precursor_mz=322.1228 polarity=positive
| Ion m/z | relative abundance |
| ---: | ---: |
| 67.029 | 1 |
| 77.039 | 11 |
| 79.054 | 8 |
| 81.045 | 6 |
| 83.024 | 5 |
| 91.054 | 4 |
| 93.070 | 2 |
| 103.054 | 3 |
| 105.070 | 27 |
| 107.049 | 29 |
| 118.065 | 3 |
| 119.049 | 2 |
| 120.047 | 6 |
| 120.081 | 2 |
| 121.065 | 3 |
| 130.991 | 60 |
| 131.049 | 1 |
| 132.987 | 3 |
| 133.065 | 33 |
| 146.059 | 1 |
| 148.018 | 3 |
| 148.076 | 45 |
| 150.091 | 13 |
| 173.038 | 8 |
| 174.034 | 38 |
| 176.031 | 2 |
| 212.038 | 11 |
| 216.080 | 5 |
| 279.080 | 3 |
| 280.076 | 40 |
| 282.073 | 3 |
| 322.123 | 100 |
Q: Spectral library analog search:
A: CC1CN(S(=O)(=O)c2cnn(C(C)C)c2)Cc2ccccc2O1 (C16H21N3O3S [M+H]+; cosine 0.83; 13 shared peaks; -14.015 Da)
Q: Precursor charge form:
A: [M+H]+
Q: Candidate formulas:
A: C15H19N3O3S (+2.5 ppm), C12H23ClF3NOS (+4.4 ppm), C15H19F4NS (-5.9 ppm); 52 CHNOPSFCl formulas within 10 ppm
Q: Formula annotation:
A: C15H19N3O3S
Q: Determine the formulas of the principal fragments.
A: 280.076 C12H14N3O3S+, 148.076 C9H10NO+, 130.991 C3H3N2O2S+
Q: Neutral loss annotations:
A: C3H6 (propene) to 280.076
Q: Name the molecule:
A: 4-{[1-(propan-2-yl)-1H-pyrazol-4-yl]sulfonyl}-2,3,4,5-tetrahydro-1,4-benzoxazepine
Q: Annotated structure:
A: CC(C)n1cc(S(=O)(=O)N2CCOc3ccccc3C2)cn1
Q: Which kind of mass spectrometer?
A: Bruker timsTOF Pro 2
Q: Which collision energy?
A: stepped 20/40/60 eV
Q: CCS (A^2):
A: 167.6
